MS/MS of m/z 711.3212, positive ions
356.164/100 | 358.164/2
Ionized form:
[2M+H]+
How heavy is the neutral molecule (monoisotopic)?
355.1566
Formula:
C16H25N3O4S
Instrument:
Bruker timsTOF Pro 2
CE:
20 eV
CCS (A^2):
252.8
